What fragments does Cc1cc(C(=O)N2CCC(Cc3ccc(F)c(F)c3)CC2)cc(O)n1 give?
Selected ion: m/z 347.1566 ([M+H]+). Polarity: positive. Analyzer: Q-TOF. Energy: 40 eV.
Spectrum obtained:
[92.0501,136]
[109.0527,273] = C6H7NO+
[110.0606,516] = C6H8NO+
[127.0359,165] = C7H5F2+
[136.0400,111] = C7H6NO2+
[210.1094,234] = C12H14F2N+
[329.1470,252] = C19H19F2N2O+
[347.1575,999] = C19H21F2N2O2+
CCS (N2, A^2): 186.0
